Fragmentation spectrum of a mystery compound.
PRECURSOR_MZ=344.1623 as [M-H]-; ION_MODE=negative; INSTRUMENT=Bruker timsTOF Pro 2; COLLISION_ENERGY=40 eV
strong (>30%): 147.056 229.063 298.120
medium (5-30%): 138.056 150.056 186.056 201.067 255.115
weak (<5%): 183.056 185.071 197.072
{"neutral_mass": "345.1689", "precursor_ion": "C18H22N3O4-", "fragments": "298.120 C16H16N3O3-, 229.063 C12H9N2O3-, 147.056 C8H7N2O-", "formula": "C18H23N3O4", "rdbe": "9", "groups": "amide; lactam; carbamate; benzene ring", "smiles": "CCOC(=O)Nc1cccc(NC(=O)C2CC(=O)N(C3CC3)C2)c1C"}
